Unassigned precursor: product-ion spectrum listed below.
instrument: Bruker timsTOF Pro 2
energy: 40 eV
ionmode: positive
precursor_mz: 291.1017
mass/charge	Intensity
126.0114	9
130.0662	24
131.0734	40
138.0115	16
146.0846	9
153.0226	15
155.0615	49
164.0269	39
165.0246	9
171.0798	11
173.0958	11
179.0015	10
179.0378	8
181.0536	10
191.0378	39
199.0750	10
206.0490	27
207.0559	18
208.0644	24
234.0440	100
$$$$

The [M+H]+ assignment implies a neutral mass of 291.1017 - 1.0073 = 290.0944 Da.
There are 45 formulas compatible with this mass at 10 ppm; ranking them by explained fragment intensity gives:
C12H11FN6O2 +5.8 ppm, 96%
C14H15ClN4O +3.4 ppm, 94%
C13H15N4O2P +4.0 ppm, 94%
C12H14N6OS -1.9 ppm, 83%
Explained-intensity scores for C14H15ClN4O and C12H11FN6O2 are indistinguishable; the molecular formula is C14H15ClN4O (+3.4 ppm, RDBE 9).
MS2 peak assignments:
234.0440 C11H9ClN3O+, loss of C3H7N
208.0644 C10H11ClN3+, loss of C4H5NO
206.0490 C10H9ClN3+, loss of C4H7NO
191.0378 C10H8ClN2+, loss of C4H8N2O
179.0378 C9H8ClN2+, loss of C5H8N2O
Structural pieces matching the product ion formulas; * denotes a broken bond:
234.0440 *C(=O)Nc1nn(-c2ccc(Cl)cc2)cc1C
208.0644 *Nc1nn(-c2ccc(Cl)cc2)cc1C
206.0490 *Nc1nn(-c2ccc(Cl)cc2)cc1C
191.0378 *c1nn(-c2ccc(Cl)cc2)cc1C
The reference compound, C=CCNC(=O)Nc1nn(-c2ccc(Cl)cc2)cc1C, has the formula C14H15ClN4O.
